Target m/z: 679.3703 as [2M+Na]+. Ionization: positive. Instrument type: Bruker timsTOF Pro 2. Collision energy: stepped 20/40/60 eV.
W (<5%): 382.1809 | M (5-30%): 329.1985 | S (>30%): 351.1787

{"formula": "C18H24N4O2", "fragments": "351.1787 C18H24N4NaO2+"}
